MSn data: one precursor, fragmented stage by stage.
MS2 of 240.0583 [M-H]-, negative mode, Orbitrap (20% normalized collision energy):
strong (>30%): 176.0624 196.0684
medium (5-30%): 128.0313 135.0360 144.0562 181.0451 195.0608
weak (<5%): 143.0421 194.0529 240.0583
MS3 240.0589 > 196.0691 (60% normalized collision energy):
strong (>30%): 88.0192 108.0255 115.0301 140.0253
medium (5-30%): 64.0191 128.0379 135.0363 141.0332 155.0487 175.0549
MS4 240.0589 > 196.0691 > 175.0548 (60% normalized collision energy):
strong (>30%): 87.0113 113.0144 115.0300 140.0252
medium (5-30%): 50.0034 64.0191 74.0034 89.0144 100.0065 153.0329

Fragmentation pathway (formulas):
C10H8F2N3O2- -(CO2)-> C9H8F2N3- -(FH2)-> C9H6FN3-
1. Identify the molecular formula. C10H9F2N3O2
2. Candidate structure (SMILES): Cc1nn(CC(=O)O)c2nc(C(F)F)ccc12
